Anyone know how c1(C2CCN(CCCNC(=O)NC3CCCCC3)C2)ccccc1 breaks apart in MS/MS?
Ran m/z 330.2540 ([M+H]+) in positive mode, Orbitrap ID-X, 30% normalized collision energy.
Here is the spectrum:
183.1492 (25), 205.1701 (7), 231.1493 (100), 330.2540 (11)
